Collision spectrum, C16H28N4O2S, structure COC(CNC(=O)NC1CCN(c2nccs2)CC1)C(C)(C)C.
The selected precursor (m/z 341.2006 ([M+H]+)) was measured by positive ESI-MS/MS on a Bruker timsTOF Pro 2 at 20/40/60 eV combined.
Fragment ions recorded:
intense (> 30 %): 113.0176, 210.0706, 341.2010 | moderate (5–30 %): 132.1391, 139.0330, 167.0647, 184.0911 | faint (≤ 5 %): 239.0968, 309.1750
CCS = 184.2
